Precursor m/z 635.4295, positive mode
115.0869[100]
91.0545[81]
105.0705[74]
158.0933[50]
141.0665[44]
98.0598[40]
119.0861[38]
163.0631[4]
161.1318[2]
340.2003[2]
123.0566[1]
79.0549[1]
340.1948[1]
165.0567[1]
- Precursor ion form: [2M+H]+
- Exact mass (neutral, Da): 317.2103
- Molecular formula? C18H27N3O2
- Elemental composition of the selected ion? C36H55N6O4+
- Note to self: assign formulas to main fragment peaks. 158.0933 C6H12N3O2+; 115.0869 C5H11N2O+; 91.0545 C7H7+
- SMILES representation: CCC(CC)C(NC(=O)NCC1CCC(=O)N1)c1ccccc1
- MS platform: Bruker timsTOF Pro 2
- Energy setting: 60 eV
- CCS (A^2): 254.7
